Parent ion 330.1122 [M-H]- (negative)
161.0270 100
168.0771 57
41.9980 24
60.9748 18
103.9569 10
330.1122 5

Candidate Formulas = C11H23FNO7P (-0.4 ppm), C14H14FN7O2 (+0.5 ppm), C13H21N3O5S (-2.2 ppm); 31 CHNOPSFCl formulas within 5 ppm
Formula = C13H21N3O5S
Fragments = 168.0771 C7H10N3O2-, 161.0270 C6H9O3S-, 41.9980 CNO-
Smiles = O=S(=O)(CC(=O)N1CCCC(c2n[nH]c(=O)o2)C1)C(C)(C)C
Instrument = Orbitrap ID-X
Collision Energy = NCE 20/30/60 merged
